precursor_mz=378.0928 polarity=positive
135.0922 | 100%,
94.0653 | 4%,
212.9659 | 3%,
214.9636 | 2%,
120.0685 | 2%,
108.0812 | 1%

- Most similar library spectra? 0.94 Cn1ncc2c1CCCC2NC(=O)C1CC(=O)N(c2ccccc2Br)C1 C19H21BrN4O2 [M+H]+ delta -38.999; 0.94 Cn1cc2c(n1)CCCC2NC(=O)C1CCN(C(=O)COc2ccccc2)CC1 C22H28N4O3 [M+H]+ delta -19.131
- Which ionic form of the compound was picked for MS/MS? [M+H]+
- Formula: C16H20BrN5O
- Which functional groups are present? amide, pyrazole, aryl bromide
- Output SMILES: n1[nH]c(C(=O)N(C)C2CCCc3c2cnn3C)c(Br)c1C1CC1
- Instrument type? Bruker timsTOF Pro 2
- Energy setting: 40 eV
- Collision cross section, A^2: 184.1
